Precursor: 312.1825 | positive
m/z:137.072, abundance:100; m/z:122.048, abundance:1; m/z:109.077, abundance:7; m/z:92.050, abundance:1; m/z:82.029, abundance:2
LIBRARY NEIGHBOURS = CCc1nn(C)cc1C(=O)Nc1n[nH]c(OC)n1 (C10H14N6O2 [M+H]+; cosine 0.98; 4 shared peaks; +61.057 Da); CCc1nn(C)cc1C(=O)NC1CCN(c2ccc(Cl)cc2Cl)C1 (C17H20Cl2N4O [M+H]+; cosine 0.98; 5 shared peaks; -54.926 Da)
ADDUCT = [M+H]+
FORMULA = C17H21N5O
SMILES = n1(CC)c(NC(=O)c2cn(C)nc2CC)nc2cc(C)ccc21
NAME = 3-ethyl-N-(1-ethyl-5-methyl-1H-1,3-benzodiazol-2-yl)-1-methyl-1H-pyrazole-4-carboxamide
INSTRUMENT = Bruker timsTOF Pro 2
COLLISION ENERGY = 40 eV
CCS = 176.5
